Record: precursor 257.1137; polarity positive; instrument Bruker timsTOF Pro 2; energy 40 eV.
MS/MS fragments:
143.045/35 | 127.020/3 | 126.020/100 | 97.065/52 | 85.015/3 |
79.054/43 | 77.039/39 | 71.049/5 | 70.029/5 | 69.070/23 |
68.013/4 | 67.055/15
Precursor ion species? [M+H]+
Computed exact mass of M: 256.1059
Which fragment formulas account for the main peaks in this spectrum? 143.045 C5H7N2O3+, 126.020 C5H4NO3+, 97.065 C6H9O+, 79.054 C6H7+, 77.039 C6H5+
m/z 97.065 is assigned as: C6H9O+
What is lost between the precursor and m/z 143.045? C6H10O2
Composition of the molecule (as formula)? C11H16N2O5
Tentative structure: COc1cc(C(=O)NC2(CCO)CCOC2)on1
